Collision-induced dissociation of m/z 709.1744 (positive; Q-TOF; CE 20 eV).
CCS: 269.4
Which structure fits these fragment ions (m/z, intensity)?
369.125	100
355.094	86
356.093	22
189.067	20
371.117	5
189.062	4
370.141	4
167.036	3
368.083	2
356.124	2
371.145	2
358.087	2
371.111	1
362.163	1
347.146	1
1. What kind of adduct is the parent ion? [2M+H]+
2. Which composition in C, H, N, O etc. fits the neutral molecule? C19H15FN2O2S
3. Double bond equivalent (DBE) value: 13
